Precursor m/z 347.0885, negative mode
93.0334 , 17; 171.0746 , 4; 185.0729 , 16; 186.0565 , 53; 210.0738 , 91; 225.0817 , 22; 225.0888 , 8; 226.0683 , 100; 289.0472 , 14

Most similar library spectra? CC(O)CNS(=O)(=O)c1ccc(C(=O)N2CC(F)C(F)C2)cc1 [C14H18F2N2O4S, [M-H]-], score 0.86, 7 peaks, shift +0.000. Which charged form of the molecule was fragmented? [M-H]-. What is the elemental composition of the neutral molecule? C14H18F2N2O4S. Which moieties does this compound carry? amide, alcohol, sulfonamide, benzene ring, pyrrolidine. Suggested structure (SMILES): CC(CO)NS(=O)(=O)c1ccc(C(=O)N2CC(F)C(F)C2)cc1. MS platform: Bruker timsTOF Pro 2. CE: 40 eV. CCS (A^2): 179.3.
